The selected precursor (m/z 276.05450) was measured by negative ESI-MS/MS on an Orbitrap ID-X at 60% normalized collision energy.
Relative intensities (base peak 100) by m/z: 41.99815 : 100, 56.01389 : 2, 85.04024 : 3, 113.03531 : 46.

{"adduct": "[M-H]-", "neutral_mass": "277.0618", "formula": "C13H12ClN3O2", "diagnostic_ions": "41.99815 = cyanate", "smiles": "CN1C(=O)NC(Cc2c[nH]c3c(Cl)cccc23)C1=O", "name": "Necrostatin 2"}
